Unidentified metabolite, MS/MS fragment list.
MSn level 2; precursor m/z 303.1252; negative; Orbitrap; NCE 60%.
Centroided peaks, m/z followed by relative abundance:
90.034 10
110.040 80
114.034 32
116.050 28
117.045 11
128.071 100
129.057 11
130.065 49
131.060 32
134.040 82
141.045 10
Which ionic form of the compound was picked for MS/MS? [M-H]-
MolecularFormula: C15H17FN4O2
Enter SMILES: O=C(O)C1CCN(Cc2cnnn2-c2ccccc2F)CC1
